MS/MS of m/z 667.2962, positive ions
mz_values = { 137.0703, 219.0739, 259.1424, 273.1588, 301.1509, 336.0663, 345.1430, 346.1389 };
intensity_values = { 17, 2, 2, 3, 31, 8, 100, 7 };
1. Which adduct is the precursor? [2M+Na]+
2. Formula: C16H22N2O5
3. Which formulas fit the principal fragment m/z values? 345.1430 C16H22N2NaO5+; 273.1588 C16H21N2O2+; 137.0703 C7H9N2O+
4. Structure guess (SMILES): n1oc(C(=O)O)cc1C1CCN(C(=O)CC2CCCCO2)CC1
5. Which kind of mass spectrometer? Bruker timsTOF Pro 2
6. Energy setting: 60 eV
7. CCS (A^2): 248.6
